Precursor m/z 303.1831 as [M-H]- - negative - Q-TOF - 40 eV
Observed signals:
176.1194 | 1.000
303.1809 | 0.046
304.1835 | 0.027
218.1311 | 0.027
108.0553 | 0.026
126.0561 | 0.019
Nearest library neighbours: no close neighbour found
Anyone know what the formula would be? C16H24N4O2
Deduce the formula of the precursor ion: C16H23N4O2-
Annotated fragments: 176.1194 C10H14N3-
Structure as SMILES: O=C(CC1COCCN1)Nc1cc(C2CC3CCC2C3)[nH]n1
What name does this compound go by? N-(5-{bicyclo[2.2.1]heptan-2-yl}-1H-pyrazol-3-yl)-2-(morpholin-3-yl)acetamide
